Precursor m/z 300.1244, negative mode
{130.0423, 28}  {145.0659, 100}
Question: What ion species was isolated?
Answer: [M-H]-
Question: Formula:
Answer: C17H19NO4
Question: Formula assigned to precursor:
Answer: C17H18NO4-
Question: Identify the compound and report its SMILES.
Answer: CCc1ccc2occ(C(=O)N3CCCC(C(=O)O)C3)c2c1
Question: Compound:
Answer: 1-(5-ethyl-1-benzofuran-3-carbonyl)piperidine-3-carboxylic acid
Question: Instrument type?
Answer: Bruker timsTOF Pro 2
Question: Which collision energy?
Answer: 40 eV
Question: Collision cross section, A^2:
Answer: 177.9
